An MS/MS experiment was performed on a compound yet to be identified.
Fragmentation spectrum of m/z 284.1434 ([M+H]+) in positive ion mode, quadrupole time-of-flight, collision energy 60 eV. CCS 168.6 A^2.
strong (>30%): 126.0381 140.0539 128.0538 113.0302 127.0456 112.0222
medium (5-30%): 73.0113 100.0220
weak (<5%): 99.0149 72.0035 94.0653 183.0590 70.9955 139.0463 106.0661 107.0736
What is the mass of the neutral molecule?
283.1354
Which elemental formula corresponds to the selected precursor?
C13H22N3O2S+
Propose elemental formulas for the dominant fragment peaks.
140.0539 C7H10NS+; 128.0538 C6H10NS+; 127.0456 C6H9NS+; 126.0381 C6H8NS+; 113.0302 C5H7NS+; 112.0222 C5H6NS+; 100.0220 C4H6NS+; 99.0149 C4H5NS+
Label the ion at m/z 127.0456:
C6H9NS+
Which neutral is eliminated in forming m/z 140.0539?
C6H12N2O2
Which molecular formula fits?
C13H21N3O2S
Sum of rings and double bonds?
5
Functional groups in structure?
urea, thiazole
Propose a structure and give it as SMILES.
Cc1csc(C(C)CNC(=O)NC2CCOCC2)n1
Annotated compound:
3-[2-(4-methyl-1,3-thiazol-2-yl)propyl]-1-(oxan-4-yl)urea
